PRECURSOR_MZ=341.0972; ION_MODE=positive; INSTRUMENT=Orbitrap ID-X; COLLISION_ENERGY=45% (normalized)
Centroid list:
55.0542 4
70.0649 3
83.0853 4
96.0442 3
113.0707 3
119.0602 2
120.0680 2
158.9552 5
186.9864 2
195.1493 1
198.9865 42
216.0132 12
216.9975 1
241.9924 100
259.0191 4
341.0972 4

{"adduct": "[M+H]+", "formula": "C14H21BrN4O", "smiles": "C1CCCCC1NC(=O)N1CC(Cn2cc(Br)cn2)C1"}
